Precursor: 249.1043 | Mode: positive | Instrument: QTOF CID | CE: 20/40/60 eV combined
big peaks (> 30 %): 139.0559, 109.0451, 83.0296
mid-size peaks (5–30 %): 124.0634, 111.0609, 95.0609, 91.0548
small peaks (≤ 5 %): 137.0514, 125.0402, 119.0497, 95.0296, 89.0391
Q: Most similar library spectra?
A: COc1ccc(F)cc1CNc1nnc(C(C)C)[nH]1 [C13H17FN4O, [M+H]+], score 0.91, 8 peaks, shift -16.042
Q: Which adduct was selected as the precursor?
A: [M+H]+
Q: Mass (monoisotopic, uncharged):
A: 248.0961
Q: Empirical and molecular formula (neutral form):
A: C13H13FN2O2
Q: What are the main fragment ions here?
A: 139.0559 C8H8FO+; 124.0634 C6H8N2O+; 111.0609 C7H8F+; 109.0451 C7H6F+; 83.0296 C5H4F+
Q: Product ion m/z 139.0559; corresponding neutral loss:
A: C5H6N2O
Q: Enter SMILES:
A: Cc1ccc(OCc2nc(C3CC3)no2)cc1F
